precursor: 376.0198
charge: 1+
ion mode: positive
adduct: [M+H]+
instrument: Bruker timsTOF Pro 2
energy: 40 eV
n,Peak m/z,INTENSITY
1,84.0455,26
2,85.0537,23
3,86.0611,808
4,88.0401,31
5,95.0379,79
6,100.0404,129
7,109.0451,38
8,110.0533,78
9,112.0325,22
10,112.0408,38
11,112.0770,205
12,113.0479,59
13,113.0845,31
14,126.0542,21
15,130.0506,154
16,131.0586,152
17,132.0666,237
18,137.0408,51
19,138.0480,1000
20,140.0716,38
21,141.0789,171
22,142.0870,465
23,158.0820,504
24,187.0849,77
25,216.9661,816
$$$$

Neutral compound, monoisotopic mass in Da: 375.0118
Give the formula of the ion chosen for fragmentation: C14H16BrFNO5+
Proposed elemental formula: C14H15BrFNO5
Predicted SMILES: CC(Oc1ccc(F)cc1Br)C(=O)N1CCOC(C(=O)O)C1
